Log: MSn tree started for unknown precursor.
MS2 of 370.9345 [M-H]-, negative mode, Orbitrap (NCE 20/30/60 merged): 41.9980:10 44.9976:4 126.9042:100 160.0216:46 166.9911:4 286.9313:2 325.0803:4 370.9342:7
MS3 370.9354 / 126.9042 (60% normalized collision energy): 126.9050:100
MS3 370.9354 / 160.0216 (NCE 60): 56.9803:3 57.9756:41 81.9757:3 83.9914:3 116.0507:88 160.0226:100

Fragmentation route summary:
C12H8IN2O2S-, minus C12H8N2O2S gives I-
- What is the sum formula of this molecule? C12H9IN2O2S
- Structural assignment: O=C(NNC(=O)c1ccccc1I)c1cccs1
